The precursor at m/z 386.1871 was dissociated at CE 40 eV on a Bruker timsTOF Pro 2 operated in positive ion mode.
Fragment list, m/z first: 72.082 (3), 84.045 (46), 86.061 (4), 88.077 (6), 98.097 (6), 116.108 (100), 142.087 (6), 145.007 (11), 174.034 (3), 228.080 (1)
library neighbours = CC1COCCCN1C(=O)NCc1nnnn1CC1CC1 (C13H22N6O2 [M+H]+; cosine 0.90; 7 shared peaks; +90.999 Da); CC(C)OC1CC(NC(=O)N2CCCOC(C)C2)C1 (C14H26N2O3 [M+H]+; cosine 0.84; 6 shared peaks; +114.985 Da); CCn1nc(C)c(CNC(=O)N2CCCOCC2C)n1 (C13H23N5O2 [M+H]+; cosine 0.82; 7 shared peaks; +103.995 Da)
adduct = [M+H]+
candidate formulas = C14H24FN9OS (-2.7 ppm), C16H27N5O4S (+3.8 ppm), C13H23N9O5 (-6.2 ppm), C29H23N (-8.4 ppm); 75 CHNOPSFCl formulas within 10 ppm
formula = C16H27N5O4S
smiles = CC1COCCCN1C(=O)NC1CCN(S(=O)(=O)c2cnn(C)c2)CC1
